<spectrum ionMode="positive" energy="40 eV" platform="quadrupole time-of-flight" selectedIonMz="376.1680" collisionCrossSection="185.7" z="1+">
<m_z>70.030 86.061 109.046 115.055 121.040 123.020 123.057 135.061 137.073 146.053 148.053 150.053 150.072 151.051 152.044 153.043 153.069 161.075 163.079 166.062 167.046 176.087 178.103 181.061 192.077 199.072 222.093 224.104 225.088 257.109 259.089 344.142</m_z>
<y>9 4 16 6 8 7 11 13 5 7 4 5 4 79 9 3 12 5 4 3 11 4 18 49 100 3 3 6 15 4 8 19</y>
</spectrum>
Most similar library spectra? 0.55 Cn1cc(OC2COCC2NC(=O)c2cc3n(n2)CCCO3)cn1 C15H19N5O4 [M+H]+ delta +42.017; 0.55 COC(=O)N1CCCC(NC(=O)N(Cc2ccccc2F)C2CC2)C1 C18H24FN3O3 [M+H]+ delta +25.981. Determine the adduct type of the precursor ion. [M+H]+. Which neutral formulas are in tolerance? C14H25F4N3O2S (+1.0 ppm), C11H27ClFN7O2S (-3.3 ppm), C19H22FN3O4 (+3.4 ppm), C11H30ClN7OS2 (-9.2 ppm); 86 CHNOPSFCl formulas within 10 ppm. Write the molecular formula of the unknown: C19H22FN3O4. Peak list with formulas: 344.142 C18H19FN3O3+, 225.088 C10H13N2O4+, 178.103 C11H13FN+, 151.051 C7H7N2O2+, 109.046 C7H6F+. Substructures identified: amide, methoxy, benzene ring, morpholine, aryl fluoride. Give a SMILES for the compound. COCCn1nc(C(=O)N2CCOC(c3cccc(F)c3)C2C)ccc1=O.
